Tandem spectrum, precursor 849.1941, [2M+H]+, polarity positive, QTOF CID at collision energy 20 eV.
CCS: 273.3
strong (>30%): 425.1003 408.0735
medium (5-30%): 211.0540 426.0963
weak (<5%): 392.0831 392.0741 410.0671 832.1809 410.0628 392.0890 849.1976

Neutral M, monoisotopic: 424.0929. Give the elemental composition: C17H15F3N6O2S. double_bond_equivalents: 12. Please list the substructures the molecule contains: aniline nitrogen, sulfonamide, benzene ring, trifluoromethyl. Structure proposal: NS(=O)(=O)c1ccc2c(c1)CCN2Cc1nnnn1-c1ccc(C(F)(F)F)cc1. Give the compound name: 1-({1-[4-(trifluoromethyl)phenyl]-1H-1,2,3,4-tetrazol-5-yl}methyl)-2,3-dihydro-1H-indole-5-sulfonamide.
